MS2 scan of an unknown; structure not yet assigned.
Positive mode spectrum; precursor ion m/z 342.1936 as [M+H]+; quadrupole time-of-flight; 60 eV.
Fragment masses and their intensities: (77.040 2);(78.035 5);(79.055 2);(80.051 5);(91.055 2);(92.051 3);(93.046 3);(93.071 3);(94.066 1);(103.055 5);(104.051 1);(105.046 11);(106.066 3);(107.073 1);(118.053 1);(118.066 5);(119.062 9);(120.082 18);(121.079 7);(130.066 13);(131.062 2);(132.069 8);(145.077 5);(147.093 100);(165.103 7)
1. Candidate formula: C18H23N5O2
2. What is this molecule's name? 2-[3-(3-methyl-1,2,4-oxadiazol-5-yl)piperidine-1-carbonyl]-4-(pyrrolidin-1-yl)pyridine
3. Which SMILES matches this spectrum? Cc1noc(C2CCCN(C(=O)c3cc(N4CCCC4)ccn3)C2)n1
